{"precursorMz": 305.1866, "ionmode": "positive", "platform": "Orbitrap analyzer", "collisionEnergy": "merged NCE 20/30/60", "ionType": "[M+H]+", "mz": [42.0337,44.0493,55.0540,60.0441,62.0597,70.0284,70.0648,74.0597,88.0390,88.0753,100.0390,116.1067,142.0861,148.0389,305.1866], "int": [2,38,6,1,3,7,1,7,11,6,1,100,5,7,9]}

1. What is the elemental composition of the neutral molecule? C17H24N2O3
2. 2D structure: CC1CCOCCN1C(=O)Nc1cccc2c1OC(C)(C)C2
